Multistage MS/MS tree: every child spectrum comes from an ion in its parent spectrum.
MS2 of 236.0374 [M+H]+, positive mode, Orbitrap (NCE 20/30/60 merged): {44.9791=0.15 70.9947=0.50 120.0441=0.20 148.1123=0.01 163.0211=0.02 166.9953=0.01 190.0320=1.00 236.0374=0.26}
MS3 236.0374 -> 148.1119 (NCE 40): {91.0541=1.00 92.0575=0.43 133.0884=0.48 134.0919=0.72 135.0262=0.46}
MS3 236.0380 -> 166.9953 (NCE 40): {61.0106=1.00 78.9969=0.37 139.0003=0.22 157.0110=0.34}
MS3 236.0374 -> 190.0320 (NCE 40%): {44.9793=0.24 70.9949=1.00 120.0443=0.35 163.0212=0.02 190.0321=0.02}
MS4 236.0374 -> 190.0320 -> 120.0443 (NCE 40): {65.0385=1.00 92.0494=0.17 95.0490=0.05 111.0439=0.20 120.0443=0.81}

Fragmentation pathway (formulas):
C11H10NO3S+ -(CH2O2)-> C10H8NOS+
FORMULA	C11H9NO3S
SMILES	O=C(O)Cc1csc(-c2ccc(O)cc2)n1
